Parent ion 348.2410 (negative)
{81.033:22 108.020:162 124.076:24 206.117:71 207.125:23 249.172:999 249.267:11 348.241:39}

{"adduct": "[M-H]-", "candidate_formulas": "C18H31N5O2 (+1.4 ppm), C15H32FN5O3 (-1.8 ppm), C18H39NOS2 (+2.8 ppm), C15H35N5O2S (-8.2 ppm), C18H36FNO2S (+9.2 ppm); 11 CHNOPSFCl formulas within 10 ppm", "formula": "C18H31N5O2", "fragments": "249.172 C13H21N4O-, 206.117 C12H16NO2-, 108.020 C4H2N3O-", "groups": "amide, urea, piperidine, pyrazole", "smiles": "CC(C)CNC(=O)N1CCCC(CC(=O)Nc2cnn(C(C)C)c2)C1", "instrument": "Bruker timsTOF Pro 2", "collision_energy": "stepped 20/40/60 eV", "ccs": "192.8"}
